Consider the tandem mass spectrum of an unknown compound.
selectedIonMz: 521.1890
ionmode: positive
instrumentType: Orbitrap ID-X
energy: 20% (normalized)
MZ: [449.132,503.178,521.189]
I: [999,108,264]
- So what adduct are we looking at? [M+H]+
- Write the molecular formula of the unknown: C26H27F3N2O6
- Please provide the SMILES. CC(C)(CO)c1cc2cc(NC(=O)C3(c4ccc5c(c4)OC(F)(F)O5)CC3)c(F)cc2n1CC(O)CO
- Any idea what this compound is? Tezacaftor
